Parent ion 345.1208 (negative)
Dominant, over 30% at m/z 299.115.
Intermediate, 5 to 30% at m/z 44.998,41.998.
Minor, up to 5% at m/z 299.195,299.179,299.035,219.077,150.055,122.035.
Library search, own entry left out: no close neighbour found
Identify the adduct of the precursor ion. [M+HCOO]-
Provide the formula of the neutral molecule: C15H16N4O3
List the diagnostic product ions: 41.998 = cyanate
Unsaturation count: 10
Deduced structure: c1cnc(C(=O)NCCNC(=O)c2cccc(OC)c2)cn1
Which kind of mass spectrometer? Orbitrap ID-X
Energy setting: NCE 15/20/60 merged
